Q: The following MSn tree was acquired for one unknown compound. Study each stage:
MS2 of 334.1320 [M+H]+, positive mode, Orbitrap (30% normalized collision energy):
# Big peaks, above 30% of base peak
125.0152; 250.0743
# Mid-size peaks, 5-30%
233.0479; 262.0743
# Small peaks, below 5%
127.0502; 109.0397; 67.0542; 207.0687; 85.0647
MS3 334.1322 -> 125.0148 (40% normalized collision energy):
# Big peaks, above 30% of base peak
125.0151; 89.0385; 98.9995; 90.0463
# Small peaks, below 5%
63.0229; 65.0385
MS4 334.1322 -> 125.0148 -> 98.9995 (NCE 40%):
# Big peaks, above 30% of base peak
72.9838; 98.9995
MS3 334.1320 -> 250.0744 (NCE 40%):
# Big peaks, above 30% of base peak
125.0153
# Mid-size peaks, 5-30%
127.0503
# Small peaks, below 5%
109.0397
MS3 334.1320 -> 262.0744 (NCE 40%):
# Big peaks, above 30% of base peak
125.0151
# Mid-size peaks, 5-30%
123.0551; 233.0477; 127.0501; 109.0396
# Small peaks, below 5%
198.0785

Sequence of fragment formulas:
C17H21ClN3O2+ -(C10H15N3O2)-> C7H6Cl+ -(C2H2)-> C5H4Cl+
C17H21ClN3O2+ -(C5H8O)-> C12H13ClN3O+
C17H21ClN3O2+ -(C4H8O)-> C13H13ClN3O+
Write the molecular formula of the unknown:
C17H20ClN3O2
SMILES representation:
Cc1cc(C(=O)NCc2ccccc2Cl)n(C2CCOCC2)n1
